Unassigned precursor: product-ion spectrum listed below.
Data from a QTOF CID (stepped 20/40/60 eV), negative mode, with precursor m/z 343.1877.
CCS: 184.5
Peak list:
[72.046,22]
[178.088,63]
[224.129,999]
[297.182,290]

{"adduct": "[M+HCOO]-", "neutral_mass": "298.1893", "precursor_ion": "C16H27N2O6-", "fragments": "297.182 C15H25N2O4-; 224.129 C12H18NO3-; 178.088 C10H12NO2-", "neutral_losses": "CH2O2 (formic acid from the adduct) to 297.182", "formula": "C15H26N2O4", "rdbe": "4", "groups": "amide, alcohol, piperidine", "smiles": "C1(OCC)CC(C(=O)N2CCCC(O)(CC(=O)NC)C2)C1"}
